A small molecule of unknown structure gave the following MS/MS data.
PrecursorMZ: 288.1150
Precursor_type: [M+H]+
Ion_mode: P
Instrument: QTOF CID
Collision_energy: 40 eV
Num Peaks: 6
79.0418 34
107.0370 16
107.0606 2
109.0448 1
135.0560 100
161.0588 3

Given [M+H]+, one obtains M = 288.1150 - 1.0073 = 287.1077 Da.
Accurate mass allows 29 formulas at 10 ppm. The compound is C15H14FN3O2 (+2.5 ppm, 10 rings plus double bonds).
Major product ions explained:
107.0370 C6H5NO+, loss of C9H10FN2O
79.0418 C5H5N+, loss of C10H10FN2O2
Annotation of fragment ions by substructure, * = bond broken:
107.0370 *C(=O)c1ccncc1
79.0418 *c1ccncc1
Correct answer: O=C(CNC(=O)c1ccncc1)NCc1cccc(F)c1 with formula C15H14FN3O2
